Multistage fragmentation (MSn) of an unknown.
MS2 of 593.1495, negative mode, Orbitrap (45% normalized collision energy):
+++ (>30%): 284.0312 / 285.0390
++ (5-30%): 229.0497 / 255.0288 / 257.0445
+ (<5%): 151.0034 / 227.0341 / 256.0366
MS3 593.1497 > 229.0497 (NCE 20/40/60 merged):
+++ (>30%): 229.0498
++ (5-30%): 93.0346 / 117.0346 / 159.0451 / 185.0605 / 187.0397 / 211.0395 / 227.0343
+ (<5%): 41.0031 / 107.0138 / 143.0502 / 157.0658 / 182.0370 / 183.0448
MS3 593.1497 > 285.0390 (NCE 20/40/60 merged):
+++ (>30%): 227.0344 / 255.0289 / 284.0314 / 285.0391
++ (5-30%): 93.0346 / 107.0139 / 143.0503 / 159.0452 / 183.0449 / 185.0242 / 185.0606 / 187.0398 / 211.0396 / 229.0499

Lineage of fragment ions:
C27H29O15- -(C12H20O9)-> C15H9O6-
Q: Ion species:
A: [M-H]-
Q: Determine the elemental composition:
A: C27H30O15
Q: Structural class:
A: Phenylpropanoids and polyketides > Flavonoids > Flavonoid glycosides
Q: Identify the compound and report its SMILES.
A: CC1OC(OC2C(O)C(CO)OC(Oc3c(-c4ccc(O)cc4)oc4cc(O)cc(O)c4c3=O)C2O)C(O)C(O)C1O
Q: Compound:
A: 3''-O-L-Rhamnopyranosylastragalin
Q: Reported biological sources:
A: Peltophorum pterocarpum, Justicia laevilinguis, Justicia comata and 1 more
